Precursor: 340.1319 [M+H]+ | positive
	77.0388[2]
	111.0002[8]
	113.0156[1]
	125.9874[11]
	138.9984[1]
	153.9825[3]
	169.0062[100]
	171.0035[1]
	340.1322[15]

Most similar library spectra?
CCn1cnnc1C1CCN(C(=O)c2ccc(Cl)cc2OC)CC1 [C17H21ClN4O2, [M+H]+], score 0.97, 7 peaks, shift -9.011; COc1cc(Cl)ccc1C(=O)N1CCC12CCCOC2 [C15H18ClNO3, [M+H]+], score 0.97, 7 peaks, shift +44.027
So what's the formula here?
C17H22ClNO4
Loss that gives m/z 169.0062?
C9H17NO2
Rings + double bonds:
7
Structure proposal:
C(=O)(c1ccc(Cl)cc1OC)N1CCC(CC(=O)OCC)CC1
Instrument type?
Bruker timsTOF Pro 2
Energy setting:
stepped 20/40/60 eV
CCS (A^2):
184.0
